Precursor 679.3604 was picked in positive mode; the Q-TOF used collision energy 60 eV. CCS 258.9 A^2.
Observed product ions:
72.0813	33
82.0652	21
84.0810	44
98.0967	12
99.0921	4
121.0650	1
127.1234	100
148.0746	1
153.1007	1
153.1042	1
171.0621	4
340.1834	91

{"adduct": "[2M+H]+", "formula": "C17H23F2N3O2", "precursor_ion": "C34H47F4N6O4+", "fragments": "340.1834 C17H24F2N3O2+, 127.1234 C7H15N2+, 99.0921 C5H11N2+, 98.0967 C6H12N+, 84.0810 C5H10N+, 82.0652 C5H8N+, 72.0813 C4H10N+", "smiles": "Cc1ccc(OC(F)F)c(CNC(=O)N2CCN3CCC2CC3)c1"}
